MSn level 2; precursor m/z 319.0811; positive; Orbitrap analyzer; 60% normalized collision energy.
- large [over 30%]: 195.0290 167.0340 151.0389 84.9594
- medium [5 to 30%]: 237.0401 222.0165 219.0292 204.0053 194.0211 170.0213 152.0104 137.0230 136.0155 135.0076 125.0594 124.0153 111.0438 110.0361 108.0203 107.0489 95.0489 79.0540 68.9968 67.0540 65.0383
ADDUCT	[M+H]+
FORMULA	C16H14O7
RDBE	10
NP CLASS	Polyketides > Aromatic polyketides > Benzophenones
NAME	methyl 2-(2,6-dihydroxy-4-methylbenzoyl)-3,5-dihydroxybenzoate
SMILES	COC(=O)c1cc(O)cc(O)c1C(=O)c1c(O)cc(C)cc1O
REPORTED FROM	Aspergillus wentii
